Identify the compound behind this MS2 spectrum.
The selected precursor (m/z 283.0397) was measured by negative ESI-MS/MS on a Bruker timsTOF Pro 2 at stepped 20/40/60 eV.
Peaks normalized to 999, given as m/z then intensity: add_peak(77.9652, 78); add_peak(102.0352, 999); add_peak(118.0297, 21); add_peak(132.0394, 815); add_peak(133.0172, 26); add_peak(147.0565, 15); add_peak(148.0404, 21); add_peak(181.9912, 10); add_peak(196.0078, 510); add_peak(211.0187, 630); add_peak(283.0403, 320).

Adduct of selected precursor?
[M-H]-
Which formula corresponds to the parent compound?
C11H12N2O5S
Assigned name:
(2S)-2-(4-cyano-2-methoxybenzenesulfonamido)propanoic acid
Putative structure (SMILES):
COc1cc(C#N)ccc1S(=O)(=O)NC(C)C(=O)O
